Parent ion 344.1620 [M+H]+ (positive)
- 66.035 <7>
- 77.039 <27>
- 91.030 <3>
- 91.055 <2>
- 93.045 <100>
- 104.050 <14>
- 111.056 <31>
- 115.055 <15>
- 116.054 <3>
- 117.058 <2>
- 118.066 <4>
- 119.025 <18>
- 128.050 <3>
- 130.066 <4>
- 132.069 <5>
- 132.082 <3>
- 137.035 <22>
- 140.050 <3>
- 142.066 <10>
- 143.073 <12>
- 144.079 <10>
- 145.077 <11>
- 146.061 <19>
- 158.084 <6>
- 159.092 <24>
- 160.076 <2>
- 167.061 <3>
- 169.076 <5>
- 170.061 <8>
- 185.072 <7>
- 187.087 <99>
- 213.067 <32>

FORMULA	C18H21N3O4
FRAGMENTS	213.067 C12H9N2O2+, 187.087 C11H11N2O+, 93.045 C5H5N2+
DIAGNOSTIC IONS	77.039 = phenyl
SMILES	COC1CCOCC1NC(=O)Nc1ccnc(Oc2ccccc2)c1
NAME	rac-3-[(3R,4R)-4-methoxyoxan-3-yl]-1-(2-phenoxypyridin-4-yl)urea
INSTRUMENT	Bruker timsTOF Pro 2
COLLISION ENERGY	60 eV
